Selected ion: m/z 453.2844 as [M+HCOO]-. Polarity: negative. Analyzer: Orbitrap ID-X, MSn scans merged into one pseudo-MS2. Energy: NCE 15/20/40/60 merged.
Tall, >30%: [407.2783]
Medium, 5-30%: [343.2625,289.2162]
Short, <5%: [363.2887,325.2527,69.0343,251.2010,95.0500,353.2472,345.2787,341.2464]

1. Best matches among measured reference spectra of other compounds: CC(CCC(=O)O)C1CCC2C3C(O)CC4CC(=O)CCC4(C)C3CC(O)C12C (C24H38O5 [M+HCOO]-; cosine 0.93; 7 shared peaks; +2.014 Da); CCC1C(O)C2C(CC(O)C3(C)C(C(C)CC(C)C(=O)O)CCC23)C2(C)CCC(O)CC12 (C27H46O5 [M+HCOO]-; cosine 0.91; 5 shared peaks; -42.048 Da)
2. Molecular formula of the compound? C24H40O5
3. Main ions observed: 407.2783 C24H39O5-; 363.2887 C23H39O3-; 343.2625 C23H35O2-; 289.2162 C19H29O2-
4. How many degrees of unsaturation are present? 5
5. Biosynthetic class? Terpenoids > Steroids
6. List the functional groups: carboxylic acid, alcohol, steroid-type tetracycle
7. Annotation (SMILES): C(CC(C)C1CCC2C3C(O)CC4CC(O)CCC4(C)C3CC(O)C12C)C(=O)O
8. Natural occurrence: Homo sapiens, Caenorhabditis elegans
